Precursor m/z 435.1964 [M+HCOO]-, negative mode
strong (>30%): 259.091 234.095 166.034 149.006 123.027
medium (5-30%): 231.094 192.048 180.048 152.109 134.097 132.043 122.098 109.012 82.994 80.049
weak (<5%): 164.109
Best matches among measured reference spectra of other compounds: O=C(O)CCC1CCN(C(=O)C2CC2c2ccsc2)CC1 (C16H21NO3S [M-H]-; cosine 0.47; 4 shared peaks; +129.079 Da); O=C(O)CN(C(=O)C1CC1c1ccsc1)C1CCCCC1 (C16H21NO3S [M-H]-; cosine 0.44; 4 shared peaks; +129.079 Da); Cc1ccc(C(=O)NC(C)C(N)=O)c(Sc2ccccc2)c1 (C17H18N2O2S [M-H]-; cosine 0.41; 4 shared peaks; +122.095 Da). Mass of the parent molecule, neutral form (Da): 390.1977. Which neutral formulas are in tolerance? C21H27F5O (0.0 ppm), C19H24F2N6O (+0.6 ppm), C21H30N2O3S (+1.2 ppm), C18H26N6O4 (-8.6 ppm); 81 CHNOPSFCl formulas within 10 ppm. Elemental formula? C21H30N2O3S. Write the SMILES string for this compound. CC(C)(O)CC(=O)NC1(C2CCN(C(=O)C3CC3c3ccsc3)CC2)CC1. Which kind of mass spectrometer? Bruker timsTOF Pro 2. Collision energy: 60 eV. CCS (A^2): 201.6.
